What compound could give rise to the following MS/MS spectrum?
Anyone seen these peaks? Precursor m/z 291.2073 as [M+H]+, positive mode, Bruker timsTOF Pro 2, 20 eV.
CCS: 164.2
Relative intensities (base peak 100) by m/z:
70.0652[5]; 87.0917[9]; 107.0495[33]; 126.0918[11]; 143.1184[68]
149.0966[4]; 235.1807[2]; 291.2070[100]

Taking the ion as [M+H]+, the neutral mass is 291.2073 - 1.0073 = 290.2000 Da.
Candidates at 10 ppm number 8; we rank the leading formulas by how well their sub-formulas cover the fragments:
C17H26N2O2 +2.1 ppm, 98%
C10H23FN8O +7.4 ppm, 72%
C14H27FN2O3 -1.9 ppm, 71%
C14H30N2O2S -9.6 ppm, 71%
C10H26N8S -0.3 ppm, 10%
The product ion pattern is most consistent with C17H26N2O2 (mass error +2.1 ppm, RDBE 6).
Product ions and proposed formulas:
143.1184 C7H15N2O+, loss of C10H12O
126.0918 C7H12NO+, loss of C10H15NO
107.0495 C7H7O+, loss of C10H20N2O; hydroxybenzyl
87.0917 C4H11N2+, loss of C13H16O2
70.0652 C4H8N+, loss of C13H19NO2; pyrrolinium (proline/pyrrolidine immonium)
Product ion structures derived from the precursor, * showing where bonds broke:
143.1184 *NC1CCN(C(=O)CC)C1
126.0918 *C1CCN(C(=O)CC)C1
107.0495 *Cc1ccc(O)cc1
87.0917 *NC1CCN(*)C1
In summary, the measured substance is CCC(=O)N1CCC(NC(C)CCc2ccc(O)cc2)C1, of composition C17H26N2O2.
